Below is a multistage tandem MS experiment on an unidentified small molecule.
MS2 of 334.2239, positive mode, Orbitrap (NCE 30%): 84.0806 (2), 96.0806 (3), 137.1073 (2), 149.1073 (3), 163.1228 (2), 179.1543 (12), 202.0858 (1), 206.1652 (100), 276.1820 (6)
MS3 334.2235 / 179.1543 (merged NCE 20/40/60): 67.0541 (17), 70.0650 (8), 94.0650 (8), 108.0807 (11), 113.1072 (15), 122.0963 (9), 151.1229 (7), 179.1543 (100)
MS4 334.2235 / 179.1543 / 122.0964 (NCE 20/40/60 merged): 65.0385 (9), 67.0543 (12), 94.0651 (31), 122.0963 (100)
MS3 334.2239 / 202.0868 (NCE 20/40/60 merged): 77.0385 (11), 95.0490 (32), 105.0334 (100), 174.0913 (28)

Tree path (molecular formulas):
C17H28N5O2+, minus C6H9N3O2 gives C11H19N2+, minus C3H7N gives C8H12N+
{"adduct": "[M+H]+", "formula": "C17H27N5O2", "smiles": "COC(C)c1noc(CN2CCCN(C3CCC(C#N)C3)CC2)n1"}
